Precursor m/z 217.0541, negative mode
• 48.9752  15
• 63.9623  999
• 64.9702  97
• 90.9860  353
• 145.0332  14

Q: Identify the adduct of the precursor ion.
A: [M-H]-
Q: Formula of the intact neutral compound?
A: C9H14O4S
Q: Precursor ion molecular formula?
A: C9H13O4S-
Q: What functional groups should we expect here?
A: carboxylic acid, sulfone
Q: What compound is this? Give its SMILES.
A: CC1(C(=O)O)CC2CCC(C1)S2(=O)=O
Q: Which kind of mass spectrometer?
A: Orbitrap ID-X
Q: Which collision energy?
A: NCE 60
